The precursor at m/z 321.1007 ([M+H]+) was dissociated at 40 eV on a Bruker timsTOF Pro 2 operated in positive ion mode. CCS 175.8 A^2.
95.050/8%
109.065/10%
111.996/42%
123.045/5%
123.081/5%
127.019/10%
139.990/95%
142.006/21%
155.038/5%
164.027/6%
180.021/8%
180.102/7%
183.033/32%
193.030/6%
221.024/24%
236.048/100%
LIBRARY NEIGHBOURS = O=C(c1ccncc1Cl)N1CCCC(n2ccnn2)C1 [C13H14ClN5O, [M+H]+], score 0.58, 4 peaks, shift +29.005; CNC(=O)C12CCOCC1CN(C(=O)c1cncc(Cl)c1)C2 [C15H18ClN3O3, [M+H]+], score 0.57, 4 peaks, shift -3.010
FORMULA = C16H17ClN2O3
FRAGMENTS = 183.033 C8H8ClN2O+, 142.006 C6H5ClNO+, 139.990 C6H3ClNO+, 111.996 C5H3ClN+, 109.065 C7H9O+
SMILES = CCc1ccc(C2COCCN2C(=O)c2cncc(Cl)c2)o1
